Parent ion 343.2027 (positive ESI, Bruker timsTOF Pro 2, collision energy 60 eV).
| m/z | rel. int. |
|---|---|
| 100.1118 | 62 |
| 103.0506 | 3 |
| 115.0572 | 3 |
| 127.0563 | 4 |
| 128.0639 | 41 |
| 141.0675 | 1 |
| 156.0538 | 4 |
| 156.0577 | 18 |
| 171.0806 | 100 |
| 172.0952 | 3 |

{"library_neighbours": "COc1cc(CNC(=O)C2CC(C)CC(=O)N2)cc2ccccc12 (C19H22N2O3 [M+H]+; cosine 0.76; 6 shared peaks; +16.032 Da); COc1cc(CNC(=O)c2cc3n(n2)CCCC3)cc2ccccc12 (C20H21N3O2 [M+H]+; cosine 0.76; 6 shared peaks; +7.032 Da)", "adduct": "[M+H]+", "candidate_formulas": "C18H31O4P (-1.7 ppm), C20H26N2O3 (+3.2 ppm), C15H32FO5P (-5.0 ppm), C17H30N2O3S (-6.7 ppm), C13H23FN8O2 (+7.7 ppm); 38 CHNOPSFCl formulas within 10 ppm", "formula": "C20H26N2O3", "smiles": "O(C)c1ccc2cccc(CC(=O)NC(C)(CC(C)C)C(N)=O)c2c1", "name": "2-[2-(7-methoxynaphthalen-1-yl)acetamido]-2,4-dimethylpentanamide"}
